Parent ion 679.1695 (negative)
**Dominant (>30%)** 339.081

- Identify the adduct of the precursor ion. [2M-H]-
- What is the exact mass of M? 340.0882
- MolecularFormula: C18H16N2O3S
- Instrument: Bruker timsTOF Pro 2
- Collision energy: 40 eV
- CCS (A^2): 252.6
